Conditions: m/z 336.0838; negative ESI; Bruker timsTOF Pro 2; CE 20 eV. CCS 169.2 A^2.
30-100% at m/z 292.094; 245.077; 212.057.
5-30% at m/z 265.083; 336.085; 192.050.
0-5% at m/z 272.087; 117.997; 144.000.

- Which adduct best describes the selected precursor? [M-H]-
- Empirical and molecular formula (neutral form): C12H17F2N3O4S
- Structure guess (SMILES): CC1CN(S(=O)(=O)c2cnn(CC(=O)O)c2)CC(C)C1(F)F
